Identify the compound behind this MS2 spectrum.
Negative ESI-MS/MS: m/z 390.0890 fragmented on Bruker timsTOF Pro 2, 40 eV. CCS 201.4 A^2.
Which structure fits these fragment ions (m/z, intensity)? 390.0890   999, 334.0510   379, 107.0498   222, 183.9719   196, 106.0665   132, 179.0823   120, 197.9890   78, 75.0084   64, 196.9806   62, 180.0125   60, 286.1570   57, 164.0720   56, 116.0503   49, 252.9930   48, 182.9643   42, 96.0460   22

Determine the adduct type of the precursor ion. [M-H]-. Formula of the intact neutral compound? C18H19Cl2N5O. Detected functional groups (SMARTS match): amide, benzene ring, indole, piperidine, aryl chloride. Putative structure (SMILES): C1(Cc2nncn2C)CCN(C(=O)c2[nH]c3ccc(Cl)cc3c2Cl)CC1.
